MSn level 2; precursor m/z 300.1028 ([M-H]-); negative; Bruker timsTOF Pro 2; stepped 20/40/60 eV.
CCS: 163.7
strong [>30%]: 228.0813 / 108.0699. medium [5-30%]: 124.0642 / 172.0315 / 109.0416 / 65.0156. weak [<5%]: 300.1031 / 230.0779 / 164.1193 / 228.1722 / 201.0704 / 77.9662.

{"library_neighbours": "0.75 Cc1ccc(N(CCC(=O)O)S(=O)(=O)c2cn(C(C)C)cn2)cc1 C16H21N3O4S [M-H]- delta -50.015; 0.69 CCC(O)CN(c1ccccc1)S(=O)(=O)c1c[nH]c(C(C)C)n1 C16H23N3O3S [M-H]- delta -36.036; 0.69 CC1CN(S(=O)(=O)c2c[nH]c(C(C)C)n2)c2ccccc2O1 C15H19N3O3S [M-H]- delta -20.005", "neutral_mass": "301.1096", "formula": "C12H19N3O4S", "fragments": "228.0813 C9H14N3O2S-; 172.0315 C6H8N2O2S-; 108.0699 C6H8N2-", "smiles": "CC(C)c1ncc(S(=O)(=O)N(CCC(=O)O)C2CC2)[nH]1", "name": "3-[N-cyclopropyl-2-(propan-2-yl)-1H-imidazole-4-sulfonamido]propanoic acid"}
